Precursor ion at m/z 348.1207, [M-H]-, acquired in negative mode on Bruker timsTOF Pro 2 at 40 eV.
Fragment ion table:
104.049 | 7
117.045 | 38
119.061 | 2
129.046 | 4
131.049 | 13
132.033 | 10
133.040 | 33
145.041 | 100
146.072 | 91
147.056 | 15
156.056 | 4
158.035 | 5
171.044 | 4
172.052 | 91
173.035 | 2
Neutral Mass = 349.1287
Formula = C17H15N7O2
Rdbe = 14
Smiles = c1(-n2cnnn2)cc(NC(=O)Cn2c(=O)[nH]c3ccccc32)ccc1C
Name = N-[4-methyl-3-(1H-1,2,3,4-tetrazol-1-yl)phenyl]-2-(2-oxo-2,3-dihydro-1H-1,3-benzodiazol-1-yl)acetamide
